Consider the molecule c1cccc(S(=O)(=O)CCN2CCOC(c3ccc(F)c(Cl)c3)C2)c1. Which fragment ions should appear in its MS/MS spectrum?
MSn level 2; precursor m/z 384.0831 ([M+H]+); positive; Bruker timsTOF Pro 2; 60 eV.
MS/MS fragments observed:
148.056 <1.00>(C9H7FN+)  149.063 <0.79>  184.033 <0.76>(C9H8ClFN+)  182.017 <0.66>(C9H6ClFN+)  77.039 <0.50>(C6H5+)  143.006 <0.37>(C7H5ClF+)  146.053 <0.35>(C10H7F+)  134.053 <0.32>(C9H7F+)
